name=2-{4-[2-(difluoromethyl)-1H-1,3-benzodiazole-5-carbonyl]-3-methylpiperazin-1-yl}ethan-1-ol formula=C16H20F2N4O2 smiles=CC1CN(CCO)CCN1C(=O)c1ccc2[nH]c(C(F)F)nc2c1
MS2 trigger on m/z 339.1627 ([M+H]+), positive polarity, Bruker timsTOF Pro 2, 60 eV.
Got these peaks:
big peaks (> 30 %):
195.0421 167.0419 [C8H5F2N2+] 117.0451 [C7H5N2+]
mid-size peaks (5–30 %):
175.0309 147.0357 [C8H4FN2+] 140.0311 116.0374 [C7H4N2+] 90.0342
CCS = 186.9
